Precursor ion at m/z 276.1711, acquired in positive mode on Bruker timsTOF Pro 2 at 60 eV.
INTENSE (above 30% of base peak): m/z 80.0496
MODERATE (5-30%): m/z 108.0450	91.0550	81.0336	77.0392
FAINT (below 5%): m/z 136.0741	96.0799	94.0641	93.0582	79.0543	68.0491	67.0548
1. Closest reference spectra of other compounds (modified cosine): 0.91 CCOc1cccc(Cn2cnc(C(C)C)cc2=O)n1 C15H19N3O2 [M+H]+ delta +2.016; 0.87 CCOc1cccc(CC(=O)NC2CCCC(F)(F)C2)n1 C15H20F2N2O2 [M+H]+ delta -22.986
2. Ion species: [M+H]+
3. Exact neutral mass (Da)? 275.1634
4. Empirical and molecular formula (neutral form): C15H21N3O2
5. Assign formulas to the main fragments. 81.0336 C5H5O+; 80.0496 C5H6N+; 77.0392 C6H5+
6. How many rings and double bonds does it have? 7
7. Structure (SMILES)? CCOc1cccc(CC(=O)NC2CC3(C2)CC3N)n1
